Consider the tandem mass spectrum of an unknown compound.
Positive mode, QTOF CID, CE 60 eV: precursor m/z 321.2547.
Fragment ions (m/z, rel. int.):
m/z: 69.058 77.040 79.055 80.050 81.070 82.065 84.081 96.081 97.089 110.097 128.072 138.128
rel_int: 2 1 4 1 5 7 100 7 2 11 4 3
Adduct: [M+H]+. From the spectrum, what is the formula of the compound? C19H32N2O2. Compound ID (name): 3-cyclobutoxy-N-[(1R,2S)-2-cyclohexylcyclopropyl]piperidine-1-carboxamide. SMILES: O=C(NC1CC1C1CCCCC1)N1CCCC(OC2CCC2)C1.
